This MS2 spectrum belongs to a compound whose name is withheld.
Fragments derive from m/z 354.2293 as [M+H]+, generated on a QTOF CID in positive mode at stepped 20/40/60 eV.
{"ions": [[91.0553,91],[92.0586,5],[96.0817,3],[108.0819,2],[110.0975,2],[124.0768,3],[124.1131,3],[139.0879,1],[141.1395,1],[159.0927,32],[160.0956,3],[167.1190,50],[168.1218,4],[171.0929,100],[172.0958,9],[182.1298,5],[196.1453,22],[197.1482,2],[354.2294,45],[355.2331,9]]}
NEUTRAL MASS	353.2216
PRECURSOR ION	C20H28N5O+
FRAGMENTS	171.0929 C11H11N2+, 167.1190 C9H15N2O+, 91.0553 C7H7+
DIAGNOSTIC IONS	91.0553 = benzyl/tropylium
FORMULA	C20H27N5O
GROUPS	tertiary amine, urea, benzene ring, pyrrolidine, pyrazole
SMILES	CN1CCC2(CCN(C(=O)NCc3cnn(Cc4ccccc4)c3)C2)C1
